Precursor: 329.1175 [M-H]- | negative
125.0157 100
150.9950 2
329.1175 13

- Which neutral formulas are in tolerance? C17H19ClN4O (+0.1 ppm), C13H28FO2PS2 (-1.4 ppm), C15H15FN6O2 (+2.2 ppm), C15H23FN2OS2 (+3.6 ppm), C16H23ClO5 (+4.2 ppm); 32 CHNOPSFCl formulas within 5 ppm
- Elemental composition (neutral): C17H19ClN4O
- Elucidated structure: O=C(Cc1ccc(Cl)cc1)Nc1cnc(N2CCCCC2)nc1
- What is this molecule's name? 2-(4-CHLOROPHENYL)-N-[2-(PIPERIDIN-1-YL)PYRIMIDIN-5-YL]ACETAMIDE
- Which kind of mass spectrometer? Orbitrap ID-X
- Collision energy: 30% (normalized)
